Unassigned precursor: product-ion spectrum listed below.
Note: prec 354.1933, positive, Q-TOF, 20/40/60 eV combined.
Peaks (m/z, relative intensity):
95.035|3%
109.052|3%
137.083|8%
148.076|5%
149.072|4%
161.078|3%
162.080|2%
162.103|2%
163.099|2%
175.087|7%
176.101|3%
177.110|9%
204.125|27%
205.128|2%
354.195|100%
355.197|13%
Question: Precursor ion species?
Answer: [M+H]+
Question: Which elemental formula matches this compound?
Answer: C19H23N5O2
Question: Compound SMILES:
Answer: CCCc1cc(N2CCOC(c3cccc(OC)c3)C2)n2ncnc2n1
Question: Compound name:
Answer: 2-(3-methoxyphenyl)-4-{5-propyl-[1,2,4]triazolo[1,5-a]pyrimidin-7-yl}morpholine
